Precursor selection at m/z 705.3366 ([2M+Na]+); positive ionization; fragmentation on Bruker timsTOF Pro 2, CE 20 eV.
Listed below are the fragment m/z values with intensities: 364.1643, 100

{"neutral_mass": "341.1739", "formula": "C19H23N3O3"}
